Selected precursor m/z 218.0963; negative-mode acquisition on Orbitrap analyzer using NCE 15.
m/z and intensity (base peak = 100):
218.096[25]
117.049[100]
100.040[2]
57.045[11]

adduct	[M-H]-
formula	C8H17N3O2S
smiles	CC(N)=NCCSCCC(N)C(=O)O
name	(2S)-2-amino-4-[2-(ethanimidoylamino)ethylsulfanyl]butanoic acid
